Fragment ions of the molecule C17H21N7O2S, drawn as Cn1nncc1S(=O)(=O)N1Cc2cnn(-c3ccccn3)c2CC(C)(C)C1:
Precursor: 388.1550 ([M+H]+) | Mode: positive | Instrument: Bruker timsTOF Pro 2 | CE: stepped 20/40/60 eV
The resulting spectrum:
strong (>30%): 388.156 [C17H22N7O2S+] 289.113 [C14H17N4OS+] 243.162 [C14H19N4+] 226.135 [C14H16N3+] 172.088 [C10H10N3+]
medium (5-30%): 271.102 241.146 [C14H17N4+] 214.135 [C13H16N3+] 212.119 [C13H14N3+] 210.104 [C13H12N3+] 200.119 [C12H14N3+] 198.104 [C12H12N3+] 171.082 158.073 [C9H8N3+] 157.066 145.077 [C9H9N2+]
weak (<5%): 360.150 242.076 211.110 170.073
